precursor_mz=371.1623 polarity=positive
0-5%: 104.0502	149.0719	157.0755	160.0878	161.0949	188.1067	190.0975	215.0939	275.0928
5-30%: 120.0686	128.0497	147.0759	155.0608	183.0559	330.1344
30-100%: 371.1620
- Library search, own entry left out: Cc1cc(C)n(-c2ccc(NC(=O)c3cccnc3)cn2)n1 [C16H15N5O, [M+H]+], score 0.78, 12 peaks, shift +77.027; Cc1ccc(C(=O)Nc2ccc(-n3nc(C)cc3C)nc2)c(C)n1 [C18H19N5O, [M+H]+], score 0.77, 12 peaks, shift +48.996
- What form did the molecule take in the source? [M+H]+
- Monoisotopic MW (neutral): 370.1542
- Elemental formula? C21H18N6O
- Main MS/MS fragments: 215.0939 C11H11N4O+, 183.0559 C11H7N2O+, 157.0755 C10H9N2+, 155.0608 C10H7N2+
- Calculate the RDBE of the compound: 16
- Assigned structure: Cc1cc(C)n(-c2ccc(NC(=O)c3cnc(-c4ccccc4)nc3)cn2)n1
- Instrument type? Bruker timsTOF Pro 2
- Which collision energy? 20/40/60 eV combined
- Collision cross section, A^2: 201.8
